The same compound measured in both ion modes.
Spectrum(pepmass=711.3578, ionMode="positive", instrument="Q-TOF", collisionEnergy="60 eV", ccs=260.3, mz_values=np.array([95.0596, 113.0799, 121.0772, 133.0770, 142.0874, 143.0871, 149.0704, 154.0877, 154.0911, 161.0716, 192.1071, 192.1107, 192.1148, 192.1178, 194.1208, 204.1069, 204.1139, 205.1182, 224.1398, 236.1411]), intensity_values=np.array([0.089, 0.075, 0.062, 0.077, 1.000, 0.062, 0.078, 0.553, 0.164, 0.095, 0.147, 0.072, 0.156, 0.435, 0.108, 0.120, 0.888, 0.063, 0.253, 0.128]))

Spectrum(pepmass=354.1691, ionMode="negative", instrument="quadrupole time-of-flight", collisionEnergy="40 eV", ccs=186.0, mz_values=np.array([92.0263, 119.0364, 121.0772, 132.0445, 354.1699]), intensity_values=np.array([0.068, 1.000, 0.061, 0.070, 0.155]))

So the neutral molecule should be 355.1753 from 711.3578 as [2M+H]+; 355.1764 from 354.1691 as [M-H]-.
formula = C17H21N7O2
fragments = from the [2M+H]+ precursor, 224.1398 C11H18N3O2+; 204.1139 C11H14N3O+; 192.1148 C10H14N3O+; 154.0877 C8H12NO2+; 142.0874 C7H12NO2+
smiles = n1cc(C2C(CNc3cnc(C#N)cn3)CC(=O)N2CCOC)cn1C
